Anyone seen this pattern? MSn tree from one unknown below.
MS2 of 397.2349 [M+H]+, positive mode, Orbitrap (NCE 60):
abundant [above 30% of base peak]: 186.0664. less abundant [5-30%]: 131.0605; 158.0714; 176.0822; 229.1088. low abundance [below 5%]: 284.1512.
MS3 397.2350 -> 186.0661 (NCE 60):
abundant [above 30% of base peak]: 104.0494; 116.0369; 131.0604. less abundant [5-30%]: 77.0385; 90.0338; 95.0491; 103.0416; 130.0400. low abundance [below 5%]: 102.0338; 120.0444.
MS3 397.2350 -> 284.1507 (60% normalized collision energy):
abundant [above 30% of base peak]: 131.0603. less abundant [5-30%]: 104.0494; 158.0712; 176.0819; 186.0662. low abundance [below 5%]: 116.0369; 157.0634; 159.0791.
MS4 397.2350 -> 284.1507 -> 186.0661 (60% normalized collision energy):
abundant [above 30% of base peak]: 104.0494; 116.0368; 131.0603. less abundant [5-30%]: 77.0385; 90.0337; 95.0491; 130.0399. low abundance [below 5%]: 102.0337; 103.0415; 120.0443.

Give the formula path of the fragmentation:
C21H29N6O2+ -(C11H21N3O)-> C10H8N3O+
C21H29N6O2+ -(C6H11NO)-> C15H18N5O+ -(C5H10N2)-> C10H8N3O+
FORMULA: C21H28N6O2
SMILES: CNc1ncnc2cc(C(=O)N3CCN(CC(=O)N4CCCCC4)CC3)ccc12
